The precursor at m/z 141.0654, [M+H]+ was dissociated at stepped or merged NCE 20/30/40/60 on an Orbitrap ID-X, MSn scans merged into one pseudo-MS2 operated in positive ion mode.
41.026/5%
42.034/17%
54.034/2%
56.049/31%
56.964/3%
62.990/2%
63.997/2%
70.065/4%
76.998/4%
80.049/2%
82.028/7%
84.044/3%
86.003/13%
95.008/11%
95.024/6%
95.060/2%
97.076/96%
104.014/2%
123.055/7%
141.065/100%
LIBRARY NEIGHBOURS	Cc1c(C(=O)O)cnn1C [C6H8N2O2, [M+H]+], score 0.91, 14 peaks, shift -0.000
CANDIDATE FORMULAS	C6H8N2O2 (-3.2 ppm)
FORMULA	C6H8N2O2
FRAGMENTS	123.055 C6H7N2O+, 97.076 C5H9N2+, 95.024 C4H3N2O+
NEUTRAL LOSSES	H2O (water) to 123.055, CO2 (carbon dioxide) to 97.076
NAME	1,3-Dimethyl-1H-pyrazole-4-carboxylic acid
SMILES	Cc1nn(C)cc1C(=O)O
